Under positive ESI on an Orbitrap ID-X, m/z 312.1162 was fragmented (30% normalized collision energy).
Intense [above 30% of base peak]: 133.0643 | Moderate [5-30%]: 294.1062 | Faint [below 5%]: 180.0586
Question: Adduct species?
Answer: [M+H]+
Question: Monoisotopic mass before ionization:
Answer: 311.1092
Question: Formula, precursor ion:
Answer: C17H18N3OS+
Question: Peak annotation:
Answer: 294.1062 C17H16N3S+; 180.0586 C8H10N3S+; 133.0643 C9H9O+
Question: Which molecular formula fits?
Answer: C17H17N3OS
Question: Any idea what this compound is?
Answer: 4-ETHYL-N-[2-METHYL-5-(1H-PYRAZOL-5-YL)THIOPHEN-3-YL]BENZAMIDE
Question: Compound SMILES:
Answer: CCc1ccc(C(=O)Nc2cc(-c3ccn[nH]3)sc2C)cc1
